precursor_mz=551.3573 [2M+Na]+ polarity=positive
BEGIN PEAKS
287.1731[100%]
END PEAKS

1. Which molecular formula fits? C15H24N2O2
2. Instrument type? Bruker timsTOF Pro 2
3. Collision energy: 40 eV
4. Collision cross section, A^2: 249.5
